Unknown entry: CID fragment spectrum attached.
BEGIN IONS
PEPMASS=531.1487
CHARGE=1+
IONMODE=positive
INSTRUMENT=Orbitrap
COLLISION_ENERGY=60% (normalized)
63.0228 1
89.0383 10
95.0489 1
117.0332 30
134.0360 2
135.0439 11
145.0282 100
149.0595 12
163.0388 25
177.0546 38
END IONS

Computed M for [M+H]+: 531.1487 - 1.0073 = 530.1414
Accurate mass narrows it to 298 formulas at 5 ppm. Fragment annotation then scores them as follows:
C32H28Cl2O3 -0.2 ppm, 100%
C21H26F4O11 +0.6 ppm, 100%
C23H18N10O6 +0.7 ppm, 100%
C26H26O12 -1.9 ppm, 100%
Coverage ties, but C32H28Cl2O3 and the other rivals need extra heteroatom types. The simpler C26H26O12 is right (-1.9 ppm; RDBE 14).
Can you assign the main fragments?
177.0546 C10H9O3+, loss of C16H18O9; feruloyl acylium
163.0388 C9H7O3+, loss of C17H20O9; caffeoyl acylium
149.0595 C9H9O2+, loss of C17H18O10
145.0282 C9H5O2+, loss of C17H22O10
135.0439 C8H7O2+, loss of C18H20O10
117.0332 C8H5O+, loss of C18H22O11
89.0383 C7H5+, loss of C19H22O12
Interpreted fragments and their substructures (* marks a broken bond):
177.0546 *C(=O)C=Cc1ccc(O)c(OC)c1
163.0388 *C(=O)C=Cc1ccc(O)c(O)c1
149.0595 *C=Cc1ccc(O)c(OC)c1
135.0439 *C=Cc1ccc(O)c(O)c1
What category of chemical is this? Organic oxygen compounds > Organooxygen compounds
Which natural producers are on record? Coffea canephora
Verdict: 4-Caffeoyl-5-feruloylquinic acid, formula C26H26O12, SMILES COc1cc(C=CC(=O)OC2CC(O)(C(=O)O)CC(O)C2OC(=O)C=Cc2ccc(O)c(O)c2)ccc1O.
